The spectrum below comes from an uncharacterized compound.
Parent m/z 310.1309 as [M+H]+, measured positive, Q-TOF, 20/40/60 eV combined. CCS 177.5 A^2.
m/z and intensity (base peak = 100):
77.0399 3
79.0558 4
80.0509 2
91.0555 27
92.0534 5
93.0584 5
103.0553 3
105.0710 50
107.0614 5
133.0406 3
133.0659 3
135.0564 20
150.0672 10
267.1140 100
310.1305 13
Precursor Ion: C16H16N5O2+
Diagnostic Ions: 91.0555 = benzyl/tropylium, 77.0399 = phenyl
Formula: C16H15N5O2
Rdbe: 12
Groups: amide; benzene ring
Smiles: O=C(CCc1ccccc1)Nc1ccc(-n2nn[nH]c2=O)cc1
